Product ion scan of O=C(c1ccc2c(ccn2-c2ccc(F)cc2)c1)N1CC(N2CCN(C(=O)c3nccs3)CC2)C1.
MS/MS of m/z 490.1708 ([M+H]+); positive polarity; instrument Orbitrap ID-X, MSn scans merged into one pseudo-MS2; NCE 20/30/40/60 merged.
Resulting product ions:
181.0450 : 7
182.0530 : 13
183.0608 : 31
184.0560 : 12
190.0654 : 12
208.0561 : 28
209.0639 : 100
210.0717 : 62
228.0823 : 23
236.0857 : 8
238.0667 : 56
238.0779 : 15
